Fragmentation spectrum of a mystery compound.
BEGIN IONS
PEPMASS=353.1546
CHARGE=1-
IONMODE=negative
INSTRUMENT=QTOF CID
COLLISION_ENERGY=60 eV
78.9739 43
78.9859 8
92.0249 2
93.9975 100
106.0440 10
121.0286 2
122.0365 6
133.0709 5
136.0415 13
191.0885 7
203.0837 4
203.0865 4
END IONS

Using [M-H]-, the arithmetic 353.1546 + 1.0073 gives 354.1619 Da for M.
Mass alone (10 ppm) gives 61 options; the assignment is C17H26N2O4S, error +1.5 ppm, RDBE 6.
Diagnostic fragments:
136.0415 C7H6NO2-, loss of C10H19NO2S
122.0365 C7H6O2-, loss of C10H19N2O2S
106.0440 C7H6O-, loss of C10H19N2O3S
93.9975 CH4NO2S-, loss of C16H21NO2
78.9859 CH3O2S-, loss of C16H22N2O2
78.9739 HNO2S-, loss of C17H24NO2
What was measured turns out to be CS(=O)(=O)NC1CCCCC1NCc1cccc2c1OCCCO2, i.e. C17H26N2O4S.
